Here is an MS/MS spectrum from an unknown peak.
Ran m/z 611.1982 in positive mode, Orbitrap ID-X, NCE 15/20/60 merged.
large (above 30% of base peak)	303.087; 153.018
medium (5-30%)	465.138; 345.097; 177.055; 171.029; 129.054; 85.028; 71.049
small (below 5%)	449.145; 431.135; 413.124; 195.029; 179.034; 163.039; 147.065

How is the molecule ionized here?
[M+H]+
What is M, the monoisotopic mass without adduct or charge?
610.1898
Composition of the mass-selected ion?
C28H35O15+
Annotate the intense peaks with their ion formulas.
303.087 C16H15O6+, 177.055 C10H9O3+, 153.018 C7H5O4+
Which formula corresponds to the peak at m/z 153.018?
C7H5O4+
How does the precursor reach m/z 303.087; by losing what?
C12H20O9
Formula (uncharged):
C28H34O15
double_bond_equivalents:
12
What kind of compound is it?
Flavonoids / Flavonoid glycosides
How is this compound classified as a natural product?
Shikimates and Phenylpropanoids / Flavonoids
What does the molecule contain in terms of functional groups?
ketone; phenol; alcohol; methoxy; glycoside; benzene ring
Report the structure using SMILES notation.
COc1ccc(C2CC(=O)c3c(O)cc(OC4OC(CO)C(O)C(O)C4OC4OC(C)C(O)C(O)C4O)cc3O2)cc1O
Library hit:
Neohesperidin
